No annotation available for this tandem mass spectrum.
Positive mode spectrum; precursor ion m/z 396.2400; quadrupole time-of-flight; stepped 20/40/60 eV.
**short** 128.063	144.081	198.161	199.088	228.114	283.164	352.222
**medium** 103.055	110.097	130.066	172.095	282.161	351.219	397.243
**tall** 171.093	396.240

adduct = [M+H]+
formula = C22H29N5O2
groups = amide, tertiary amine, benzene ring, piperidine, pyrrolidine, pyrazole
smiles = Cc1nn(CC(=O)N2CCC(N3CCCC3C(N)=O)CC2)cc1-c1ccccc1
